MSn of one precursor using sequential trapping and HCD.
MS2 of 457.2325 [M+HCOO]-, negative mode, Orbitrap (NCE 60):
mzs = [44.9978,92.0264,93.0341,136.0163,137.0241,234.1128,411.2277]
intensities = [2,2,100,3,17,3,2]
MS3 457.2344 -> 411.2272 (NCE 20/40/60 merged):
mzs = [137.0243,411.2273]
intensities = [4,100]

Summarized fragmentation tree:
C25H33N2O6- -(CH2O2)-> C24H31N2O4-
{"formula": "C24H32N2O4", "smiles": "O=C(NC1CCC(Oc2ccc(C(=O)O)cc2)CC1)NC12CC3CC(CC(C3)C1)C2", "name": "trans-AUCB"}
